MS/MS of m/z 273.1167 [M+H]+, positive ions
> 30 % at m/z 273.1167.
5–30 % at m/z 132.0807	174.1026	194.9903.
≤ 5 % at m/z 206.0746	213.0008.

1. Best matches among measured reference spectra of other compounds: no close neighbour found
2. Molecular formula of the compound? C14H16N4S
3. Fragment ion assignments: 132.0807 C9H10N+
4. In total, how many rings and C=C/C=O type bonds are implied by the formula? 9
5. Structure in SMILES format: c1cncc(C2CCCN2c2nc(C3CC3)ns2)c1
6. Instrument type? Orbitrap ID-X
7. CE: NCE 20
